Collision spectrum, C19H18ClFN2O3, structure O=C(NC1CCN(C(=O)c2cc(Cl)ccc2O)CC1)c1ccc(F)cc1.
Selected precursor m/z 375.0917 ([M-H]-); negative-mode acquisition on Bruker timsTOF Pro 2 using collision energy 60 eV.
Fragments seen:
ProductMz|RA
95.0303|100
125.9875|14
126.9958|72
138.0356|12
151.9908|10
170.0012|13
221.1095|16
236.0474|8
Collision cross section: 184.6
